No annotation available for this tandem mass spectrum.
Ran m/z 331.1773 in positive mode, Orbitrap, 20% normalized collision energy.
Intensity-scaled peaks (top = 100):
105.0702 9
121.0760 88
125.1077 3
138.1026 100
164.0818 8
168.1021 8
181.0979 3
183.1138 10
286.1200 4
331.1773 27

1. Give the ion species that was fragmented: [M+H]+
2. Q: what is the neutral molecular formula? C17H22N4O3
3. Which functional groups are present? methoxy; urea; benzene ring; pyrazole
4. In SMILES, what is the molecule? CCOc1ccc(NC(=O)NC2CCc3[nH]ncc3C2)cc1OC
